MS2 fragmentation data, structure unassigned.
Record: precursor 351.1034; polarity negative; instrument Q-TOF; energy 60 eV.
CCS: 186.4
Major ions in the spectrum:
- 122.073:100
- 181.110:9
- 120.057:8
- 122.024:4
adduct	[M-H]-
formula	C16H18ClFN4O2
smiles	Cc1n[nH]c(C2CCC(CNC(=O)Cc3ccc(F)cc3Cl)O2)n1
